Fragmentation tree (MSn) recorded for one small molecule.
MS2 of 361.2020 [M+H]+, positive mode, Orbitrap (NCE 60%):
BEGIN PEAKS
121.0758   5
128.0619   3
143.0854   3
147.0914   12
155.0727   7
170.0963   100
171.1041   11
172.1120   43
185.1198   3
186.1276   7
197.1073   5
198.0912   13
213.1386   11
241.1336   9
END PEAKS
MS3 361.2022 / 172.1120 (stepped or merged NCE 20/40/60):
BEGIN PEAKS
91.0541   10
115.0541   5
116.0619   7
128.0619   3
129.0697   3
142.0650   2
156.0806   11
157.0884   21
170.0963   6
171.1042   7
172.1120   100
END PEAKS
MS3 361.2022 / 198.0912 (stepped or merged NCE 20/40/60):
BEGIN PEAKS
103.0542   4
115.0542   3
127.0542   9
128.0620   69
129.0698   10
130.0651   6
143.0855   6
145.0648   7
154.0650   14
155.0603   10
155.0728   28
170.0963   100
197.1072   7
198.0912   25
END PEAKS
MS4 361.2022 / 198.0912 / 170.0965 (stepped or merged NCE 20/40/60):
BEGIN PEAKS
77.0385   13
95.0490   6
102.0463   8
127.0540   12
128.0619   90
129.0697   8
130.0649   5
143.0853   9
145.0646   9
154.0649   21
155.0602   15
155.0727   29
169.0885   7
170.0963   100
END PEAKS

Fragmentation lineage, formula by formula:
C22H25N4O+, minus C10H11N3O gives C12H14N+
C22H25N4O+, minus C9H13N3 gives C13H12NO+, minus CO gives C12H12N+
Anyone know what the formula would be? C22H24N4O
Exam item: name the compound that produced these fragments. 2,6,8-TRIMETHYL-4-[4-(PYRIDIN-2-YL)PIPERAZINE-1-CARBONYL]QUINOLINE
Structure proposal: Cc1cc(C)c2nc(C)cc(C(=O)N3CCN(c4ccccn4)CC3)c2c1
